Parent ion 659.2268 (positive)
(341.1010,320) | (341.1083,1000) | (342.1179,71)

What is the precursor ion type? [2M+Na]+
Candidate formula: C17H16F2N2O2
Which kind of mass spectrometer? Bruker timsTOF Pro 2
Which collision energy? 20 eV
Collision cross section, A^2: 243.9
